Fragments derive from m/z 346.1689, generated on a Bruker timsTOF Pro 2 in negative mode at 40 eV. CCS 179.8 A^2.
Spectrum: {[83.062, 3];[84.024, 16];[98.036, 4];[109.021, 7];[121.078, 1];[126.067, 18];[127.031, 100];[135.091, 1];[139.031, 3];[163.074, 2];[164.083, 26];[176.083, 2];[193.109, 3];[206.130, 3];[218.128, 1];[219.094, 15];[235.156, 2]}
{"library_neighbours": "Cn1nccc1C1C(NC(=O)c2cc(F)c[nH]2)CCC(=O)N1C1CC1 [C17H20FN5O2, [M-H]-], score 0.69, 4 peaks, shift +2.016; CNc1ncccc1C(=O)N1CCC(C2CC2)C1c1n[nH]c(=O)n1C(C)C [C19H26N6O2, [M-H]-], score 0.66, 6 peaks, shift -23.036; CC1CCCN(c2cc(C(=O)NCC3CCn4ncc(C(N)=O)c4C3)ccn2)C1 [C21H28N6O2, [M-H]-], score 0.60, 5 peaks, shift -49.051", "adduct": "[M-H]-", "neutral_mass": "347.1758", "formula": "C17H22FN5O2", "groups": "amide; pyrrolidine; aryl fluoride", "smiles": "CC(C)n1c(C2C(C3CC3)CCN2C(=O)c2cc(F)c[nH]2)n[nH]c1=O"}
